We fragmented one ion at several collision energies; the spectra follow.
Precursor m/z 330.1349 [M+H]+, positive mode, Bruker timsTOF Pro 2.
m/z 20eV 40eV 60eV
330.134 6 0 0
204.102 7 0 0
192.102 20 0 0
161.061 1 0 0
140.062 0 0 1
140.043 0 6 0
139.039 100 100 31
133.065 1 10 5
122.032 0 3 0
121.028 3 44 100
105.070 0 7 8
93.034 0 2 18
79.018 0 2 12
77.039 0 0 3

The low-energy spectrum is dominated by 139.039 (C7H7O3+), the high-energy spectrum by 121.028 (C7H5O2+).
1. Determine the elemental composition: C18H19NO5
2. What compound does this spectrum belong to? 5-{[1-(3,4-dihydro-2H-1-benzopyran-3-yl)-N-methylformamido]methyl}-2-methylfuran-3-carboxylic acid
3. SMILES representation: Cc1oc(CN(C)C(=O)C2COc3ccccc3C2)cc1C(=O)O
